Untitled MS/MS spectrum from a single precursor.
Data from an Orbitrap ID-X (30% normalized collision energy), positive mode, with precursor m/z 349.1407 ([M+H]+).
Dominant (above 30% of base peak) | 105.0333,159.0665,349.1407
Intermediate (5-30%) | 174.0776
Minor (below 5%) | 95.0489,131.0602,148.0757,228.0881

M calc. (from [M+H]+): 349.1407 - 1.0073 = 348.1334 Da
Formula: C18H16N6O2, -0.1 ppm, RDBE 14 (one of 44 candidates at 5 ppm).
Product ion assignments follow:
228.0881 C11H10N5O+, loss of C7H7NO
174.0776 C8H8N5+, loss of C10H9NO2
148.0757 C9H10NO+, loss of C9H7N5O
105.0333 C7H5O+, loss of C11H12N6O; benzoyl
Each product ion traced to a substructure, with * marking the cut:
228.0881 *C(C)c1nc(-c2ccc3c(c2)nnn3C)no1
148.0757 *C(C)NC(=O)c1ccccc1
105.0333 *C(=O)c1ccccc1
Conclusion: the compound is CC(NC(=O)c1ccccc1)c1nc(-c2ccc3c(c2)nnn3C)no1, formula C18H16N6O2.
